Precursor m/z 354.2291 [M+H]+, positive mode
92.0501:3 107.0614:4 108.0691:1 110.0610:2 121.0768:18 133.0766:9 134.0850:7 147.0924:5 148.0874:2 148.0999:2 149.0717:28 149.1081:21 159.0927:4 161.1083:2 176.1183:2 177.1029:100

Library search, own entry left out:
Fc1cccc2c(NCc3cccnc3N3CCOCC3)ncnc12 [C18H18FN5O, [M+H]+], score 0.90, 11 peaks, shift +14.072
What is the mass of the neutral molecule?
353.2216
Molecular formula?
C20H27N5O
Assigned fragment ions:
177.1029 C10H13N2O+, 149.1081 C9H13N2+, 149.0717 C8H9N2O+, 133.0766 C8H9N2+, 121.0768 C7H9N2+
Sum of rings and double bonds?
10
Enter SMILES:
c1cc(N2CCC(NCc3cccnc3N3CCOCC3)CC2)ccn1
Instrument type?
Bruker timsTOF Pro 2
Which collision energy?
40 eV
CCS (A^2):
278.0
